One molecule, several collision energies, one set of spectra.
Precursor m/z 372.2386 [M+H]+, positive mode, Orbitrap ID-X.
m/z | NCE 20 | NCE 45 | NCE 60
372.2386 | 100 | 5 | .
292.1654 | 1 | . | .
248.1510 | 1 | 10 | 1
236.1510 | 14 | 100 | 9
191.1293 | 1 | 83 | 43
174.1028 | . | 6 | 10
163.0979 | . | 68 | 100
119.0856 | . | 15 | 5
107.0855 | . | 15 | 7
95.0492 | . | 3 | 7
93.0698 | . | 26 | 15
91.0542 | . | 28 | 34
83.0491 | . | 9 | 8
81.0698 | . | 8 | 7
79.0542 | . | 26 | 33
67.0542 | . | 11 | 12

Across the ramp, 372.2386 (C20H30N5O2+) is the base peak at the low end and 163.0979 (C8H11N4+) at the high end.
{"formula": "C20H29N5O2", "smiles": "Cc1nc(C(=O)N2CC=CCC23CCOCC3)nc(N2CCC(N)C2)c1C"}
